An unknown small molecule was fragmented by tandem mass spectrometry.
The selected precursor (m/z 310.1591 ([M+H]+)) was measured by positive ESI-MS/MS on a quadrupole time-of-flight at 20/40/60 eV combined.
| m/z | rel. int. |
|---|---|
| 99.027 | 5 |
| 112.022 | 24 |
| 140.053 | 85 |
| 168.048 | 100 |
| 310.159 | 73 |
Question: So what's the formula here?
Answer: C15H23N3O2S
Question: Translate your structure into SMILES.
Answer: CCN1CCCN(C(=O)CCCc2csc(C)n2)CC1=O
